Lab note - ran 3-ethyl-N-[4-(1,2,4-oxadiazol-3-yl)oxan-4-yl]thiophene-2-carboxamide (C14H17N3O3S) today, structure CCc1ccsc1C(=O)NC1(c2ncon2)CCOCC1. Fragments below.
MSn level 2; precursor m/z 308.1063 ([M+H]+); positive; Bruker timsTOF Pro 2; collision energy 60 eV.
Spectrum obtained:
strong (>30%): 77.039 97.011 [C5H5S+] 111.027 [C6H7S+] 139.022 [C7H7OS+]
medium (5-30%): 67.055 [C5H7+] 78.047 85.011 [C4H5S+] 95.050 96.004 [C5H4S+] 106.041 [C5H4N3+] 109.011 [C6H5S+] 121.011 [C7H5S+] 123.998
weak (<5%): 65.039 [C5H5+] 68.981 69.988 79.055 94.995 [C5H3S+] 105.034 110.019 [C6H6S+]
Collision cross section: 166.0
